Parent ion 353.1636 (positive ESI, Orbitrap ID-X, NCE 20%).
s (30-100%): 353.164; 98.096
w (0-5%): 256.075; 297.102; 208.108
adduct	[M+H]+
formula	C16H24N4O3S
smiles	C(C)CCn1nc2ccc(S(=O)(=O)N3CCCCCC3)cn2c1=O
name	6-(AZEPANE-1-SULFONYL)-2-BUTYL-2H,3H-[1,2,4]TRIAZOLO[4,3-A]PYRIDIN-3-ONE
